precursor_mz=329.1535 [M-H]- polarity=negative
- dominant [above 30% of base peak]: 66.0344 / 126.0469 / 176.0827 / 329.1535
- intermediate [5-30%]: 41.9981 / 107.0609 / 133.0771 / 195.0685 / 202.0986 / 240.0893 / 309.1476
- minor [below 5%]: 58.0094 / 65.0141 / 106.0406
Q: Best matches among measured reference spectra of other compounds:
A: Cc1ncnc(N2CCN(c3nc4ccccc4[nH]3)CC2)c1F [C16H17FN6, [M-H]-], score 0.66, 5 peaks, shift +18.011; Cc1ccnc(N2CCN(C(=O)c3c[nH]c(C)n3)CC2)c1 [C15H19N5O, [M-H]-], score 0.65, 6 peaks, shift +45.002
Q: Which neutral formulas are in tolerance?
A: C14H28ClFO5 (-0.5 ppm), C16H19FN6O (+1.0 ppm), C15H29ClF2OS (+3.7 ppm), C21H21F3 (+3.8 ppm); 24 CHNOPSFCl formulas within 5 ppm
Q: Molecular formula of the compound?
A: C16H19FN6O
Q: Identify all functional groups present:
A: amide, piperazine, pyrazole, pyrimidine, aryl fluoride
Q: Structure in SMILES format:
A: Cc1ncnc(N2CCN(C(=O)c3cc(C4CC4)[nH]n3)CC2)c1F
Q: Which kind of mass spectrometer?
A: Orbitrap ID-X
Q: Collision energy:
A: stepped or merged NCE 20/30/60
